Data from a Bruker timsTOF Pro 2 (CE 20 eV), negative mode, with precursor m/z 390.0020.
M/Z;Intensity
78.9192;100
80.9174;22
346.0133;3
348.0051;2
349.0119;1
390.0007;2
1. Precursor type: [M-H]-
2. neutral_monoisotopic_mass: 391.0089
3. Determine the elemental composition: C14H18BrNO5S
4. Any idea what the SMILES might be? COC1CN(S(=O)(=O)c2ccc(C(=O)O)c(Br)c2)CCC1C
